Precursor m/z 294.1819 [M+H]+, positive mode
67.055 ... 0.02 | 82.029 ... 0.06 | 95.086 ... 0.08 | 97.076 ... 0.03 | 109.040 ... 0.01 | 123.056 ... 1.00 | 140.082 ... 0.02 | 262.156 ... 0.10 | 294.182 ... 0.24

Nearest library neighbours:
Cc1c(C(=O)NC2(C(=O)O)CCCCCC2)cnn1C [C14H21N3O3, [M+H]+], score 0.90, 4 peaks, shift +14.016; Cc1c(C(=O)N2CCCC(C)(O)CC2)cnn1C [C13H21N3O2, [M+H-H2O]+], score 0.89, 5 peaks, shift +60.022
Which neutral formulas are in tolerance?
C15H23N3O3 (+2.3 ppm), C13H25F2N3S (+3.1 ppm), C10H24ClN7O (+5.2 ppm), C9H24N7O2P (+5.8 ppm), C8H20FN9O2 (+7.6 ppm); 13 CHNOPSFCl formulas within 10 ppm
What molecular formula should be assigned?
C15H23N3O3
Fragmentation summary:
262.156 C14H20N3O2+, 123.056 C6H7N2O+, 95.086 C7H11+, 82.029 C4H4NO+
Losses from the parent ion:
CH4O (methanol) to 262.156
Name:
methyl 2-(1,3-dimethyl-1H-pyrazole-4-amido)cycloheptane-1-carboxylate
Annotation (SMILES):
COC(=O)C1CCCCCC1NC(=O)c1cn(C)nc1C
Which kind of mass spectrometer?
Bruker timsTOF Pro 2
Which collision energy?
20/40/60 eV combined
CCS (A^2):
167.1
